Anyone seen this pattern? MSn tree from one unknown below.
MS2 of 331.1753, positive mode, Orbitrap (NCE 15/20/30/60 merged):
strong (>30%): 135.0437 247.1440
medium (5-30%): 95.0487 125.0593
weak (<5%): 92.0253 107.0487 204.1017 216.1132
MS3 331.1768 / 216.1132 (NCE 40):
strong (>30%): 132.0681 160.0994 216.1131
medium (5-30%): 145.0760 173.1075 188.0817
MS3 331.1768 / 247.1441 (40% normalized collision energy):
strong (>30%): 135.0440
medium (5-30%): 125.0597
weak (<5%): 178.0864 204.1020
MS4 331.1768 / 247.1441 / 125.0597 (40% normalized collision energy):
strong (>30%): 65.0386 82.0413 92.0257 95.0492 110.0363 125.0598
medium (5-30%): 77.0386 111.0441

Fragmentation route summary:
C17H23N4O3+, minus C3H4N2O gives C14H19N2O2+
Q: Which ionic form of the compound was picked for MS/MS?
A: [M+H]+
Q: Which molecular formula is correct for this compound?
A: C17H22N4O3
Q: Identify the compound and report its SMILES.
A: COc1cccc(C(=O)N2CCN(C(C)c3nc(C)no3)CC2)c1
Q: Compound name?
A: 1-(3-methoxybenzoyl)-4-[1-(3-methyl-1,2,4-oxadiazol-5-yl)ethyl]piperazine
